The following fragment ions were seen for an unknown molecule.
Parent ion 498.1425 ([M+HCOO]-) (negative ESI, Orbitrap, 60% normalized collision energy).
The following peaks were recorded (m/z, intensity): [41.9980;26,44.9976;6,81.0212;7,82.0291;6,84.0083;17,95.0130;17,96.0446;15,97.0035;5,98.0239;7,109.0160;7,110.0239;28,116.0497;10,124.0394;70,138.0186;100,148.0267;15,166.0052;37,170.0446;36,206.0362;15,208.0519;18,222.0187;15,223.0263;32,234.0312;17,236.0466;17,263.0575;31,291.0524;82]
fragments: 291.0524 C14H12ClN2O3-; 170.0446 C7H8NO4-; 166.0052 C8H5ClNO-; 124.0394 C6H6NO2-; 110.0239 C5H4NO2-; 95.0130 C5H3O2-; 84.0083 C3H2NO2-; 41.9980 CNO-
formula: C24H24ClN3O4
class: Organic acids and derivatives > Peptidomimetics > Hybrid peptides
smiles: COC(=O)C(Cc1c[nH]c2ccccc12)NC(=O)C1CC(=O)N(Cc2ccc(Cl)cc2)C1
